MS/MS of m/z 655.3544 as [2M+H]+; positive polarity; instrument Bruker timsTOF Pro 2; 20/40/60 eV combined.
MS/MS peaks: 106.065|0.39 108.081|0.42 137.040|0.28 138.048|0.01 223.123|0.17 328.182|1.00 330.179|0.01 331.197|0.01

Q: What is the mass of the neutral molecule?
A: 327.1747
Q: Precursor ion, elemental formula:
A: C38H45F2N6O2+
Q: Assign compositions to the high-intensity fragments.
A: 328.182 C19H23FN3O+; 137.040 C8H6FO+; 108.081 C7H10N+; 106.065 C7H8N+
Q: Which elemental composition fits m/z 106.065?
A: C7H8N+
Q: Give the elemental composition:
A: C19H22FN3O
Q: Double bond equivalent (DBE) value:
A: 10
Q: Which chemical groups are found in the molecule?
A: amide, tertiary amine, benzene ring, pyridine, piperazine, aryl fluoride
Q: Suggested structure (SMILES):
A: Cc1cc(C(=O)N2CCN(C(C)c3cccnc3)CC2)ccc1F
